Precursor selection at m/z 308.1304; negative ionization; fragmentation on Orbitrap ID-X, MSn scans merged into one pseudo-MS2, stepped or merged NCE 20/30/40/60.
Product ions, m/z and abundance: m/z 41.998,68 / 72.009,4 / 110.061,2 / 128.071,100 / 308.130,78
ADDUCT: [M-H]-
FORMULA: C16H20FNO4
SMILES: C(=O)(O)C(CNC(=O)C1CCCCO1)Cc1cccc(F)c1
